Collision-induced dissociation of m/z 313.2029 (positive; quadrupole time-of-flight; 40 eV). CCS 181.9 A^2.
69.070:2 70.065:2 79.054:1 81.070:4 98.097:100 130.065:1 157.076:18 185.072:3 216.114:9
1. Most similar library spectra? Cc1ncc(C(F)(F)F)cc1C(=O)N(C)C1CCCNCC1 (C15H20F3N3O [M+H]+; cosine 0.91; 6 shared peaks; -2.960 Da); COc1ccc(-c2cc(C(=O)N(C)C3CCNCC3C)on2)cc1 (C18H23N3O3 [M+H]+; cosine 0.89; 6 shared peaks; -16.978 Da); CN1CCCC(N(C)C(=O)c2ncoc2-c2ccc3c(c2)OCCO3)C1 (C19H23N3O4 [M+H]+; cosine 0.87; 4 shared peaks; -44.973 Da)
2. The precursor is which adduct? [M+H]+
3. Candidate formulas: C18H24N4O (+2.0 ppm), C8H22F2N10O (+3.2 ppm), C15H28N4OS (-8.8 ppm); 20 CHNOPSFCl formulas within 10 ppm
4. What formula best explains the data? C18H24N4O
5. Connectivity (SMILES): CN(C(=O)Cc1ccc(-n2cccn2)cc1)C1CCCNCC1
